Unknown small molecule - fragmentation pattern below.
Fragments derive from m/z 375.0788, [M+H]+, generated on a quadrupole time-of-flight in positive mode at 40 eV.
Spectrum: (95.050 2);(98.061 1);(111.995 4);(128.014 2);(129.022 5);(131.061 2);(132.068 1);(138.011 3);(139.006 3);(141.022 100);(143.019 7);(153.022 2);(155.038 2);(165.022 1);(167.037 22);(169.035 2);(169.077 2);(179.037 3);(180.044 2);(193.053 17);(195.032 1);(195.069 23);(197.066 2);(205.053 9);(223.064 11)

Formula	C18H16Cl2N4O
Smiles	Clc1ccc(N2CCC(c3nc(-c4ccccc4Cl)no3)CC2)nc1
